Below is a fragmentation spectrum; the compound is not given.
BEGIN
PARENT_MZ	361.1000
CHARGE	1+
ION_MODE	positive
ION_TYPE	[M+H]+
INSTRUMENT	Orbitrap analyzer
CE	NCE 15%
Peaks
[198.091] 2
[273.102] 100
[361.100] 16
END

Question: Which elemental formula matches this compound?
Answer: C21H16N2O2S
Question: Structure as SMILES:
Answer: c12ccccc1NC(=O)C21SC(C)C(=O)N1c1ccc2ccccc2c1
